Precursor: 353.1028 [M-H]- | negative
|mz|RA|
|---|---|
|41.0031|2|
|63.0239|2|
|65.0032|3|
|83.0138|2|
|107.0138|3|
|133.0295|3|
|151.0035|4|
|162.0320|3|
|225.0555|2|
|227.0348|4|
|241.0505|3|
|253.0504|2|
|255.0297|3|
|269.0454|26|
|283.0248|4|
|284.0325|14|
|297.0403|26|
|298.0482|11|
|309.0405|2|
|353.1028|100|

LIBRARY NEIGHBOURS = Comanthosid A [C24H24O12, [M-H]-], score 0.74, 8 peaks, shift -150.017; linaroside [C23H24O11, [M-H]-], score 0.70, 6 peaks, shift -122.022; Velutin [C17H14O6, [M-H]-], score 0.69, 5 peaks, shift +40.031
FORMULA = C20H18O6
DIAGNOSTIC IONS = 151.0035 = flavonoid A-ring RDA ion (1,3A-)
CLASS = Isoflavonoids
NP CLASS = Shikimates and Phenylpropanoids / Isoflavonoids / Isoflavones
GROUPS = phenol; benzene ring; prenyl
SMILES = CC(C)=CCc1cc(-c2coc3cc(O)cc(O)c3c2=O)cc(O)c1O
NAME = Glycyrrhisoflavone
MAIN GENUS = Glycyrrhiza
INSTRUMENT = Orbitrap ID-X, MSn scans merged into one pseudo-MS2
COLLISION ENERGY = merged NCE 20/40/60
